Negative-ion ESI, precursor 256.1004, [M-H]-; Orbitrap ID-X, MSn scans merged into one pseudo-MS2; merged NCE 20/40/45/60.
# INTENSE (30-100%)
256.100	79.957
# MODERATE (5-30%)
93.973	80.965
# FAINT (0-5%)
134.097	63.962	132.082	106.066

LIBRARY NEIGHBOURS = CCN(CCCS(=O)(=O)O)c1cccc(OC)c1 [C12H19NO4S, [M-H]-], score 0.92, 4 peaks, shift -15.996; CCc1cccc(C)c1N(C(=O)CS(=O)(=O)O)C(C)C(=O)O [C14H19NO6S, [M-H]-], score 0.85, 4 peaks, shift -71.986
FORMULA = C12H19NO3S
FRAGMENTS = 134.097 C9H12N-; 93.973 CH2O3S-; 80.965 HO3S-; 79.957 O3S-; 63.962 O2S-
DIAGNOSTIC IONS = 79.957 = SO3 radical anion
GROUPS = aniline nitrogen; sulfonic acid; benzene ring
SMILES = c1ccc(C)cc1N(CC)CCCS(=O)(=O)O
